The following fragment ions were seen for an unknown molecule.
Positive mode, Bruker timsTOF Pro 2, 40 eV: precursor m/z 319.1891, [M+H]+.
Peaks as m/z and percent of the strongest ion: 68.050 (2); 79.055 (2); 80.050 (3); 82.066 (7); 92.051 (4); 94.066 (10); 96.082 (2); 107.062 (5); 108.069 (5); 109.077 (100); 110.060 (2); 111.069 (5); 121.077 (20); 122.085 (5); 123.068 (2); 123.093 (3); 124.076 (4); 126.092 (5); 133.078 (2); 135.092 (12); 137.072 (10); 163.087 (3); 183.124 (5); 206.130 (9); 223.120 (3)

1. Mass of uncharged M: 318.1804
2. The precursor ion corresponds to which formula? C15H23N6O2+
3. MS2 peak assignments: 206.130 C11H16N3O+, 183.124 C8H15N4O+, 137.072 C7H9N2O+, 122.085 C7H10N2+, 121.077 C7H9N2+, 109.077 C6H9N2+, 94.066 C6H8N+, 82.066 C5H8N+
4. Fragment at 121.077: C7H9N2+
5. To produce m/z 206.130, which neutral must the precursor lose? C4H7N3O
6. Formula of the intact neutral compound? C15H22N6O2
7. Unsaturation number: 8
8. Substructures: amide; methoxy; pyrrolidine; pyrazole
9. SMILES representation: C(=O)(Cn1nc(C)cc1C)N1CC(OC)C(c2cn(C)nn2)C1
